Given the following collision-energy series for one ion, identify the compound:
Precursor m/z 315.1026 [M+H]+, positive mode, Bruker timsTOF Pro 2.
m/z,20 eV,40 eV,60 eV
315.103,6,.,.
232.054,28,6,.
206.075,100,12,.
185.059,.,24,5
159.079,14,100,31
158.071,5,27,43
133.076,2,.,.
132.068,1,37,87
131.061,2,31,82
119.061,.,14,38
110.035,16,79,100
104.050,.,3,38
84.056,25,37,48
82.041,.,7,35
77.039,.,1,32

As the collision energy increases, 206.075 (C10H12N3S+) gives way to 110.035 (C4H4N3O+) as the dominant ion.
Fragments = 232.054 C11H10N3OS+; 206.075 C10H12N3S+; 158.071 C9H8N3+; 110.035 C4H4N3O+; 84.056 C3H6N3+; 82.041 C3H4N3+; 77.039 C6H5+
Formula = C14H14N6OS
Smiles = CSc1cnn(-c2ccccc2)c1NC(=O)Nc1cc[nH]n1
Name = 3-[4-(methylsulfanyl)-1-phenyl-1H-pyrazol-5-yl]-1-(1H-pyrazol-3-yl)urea
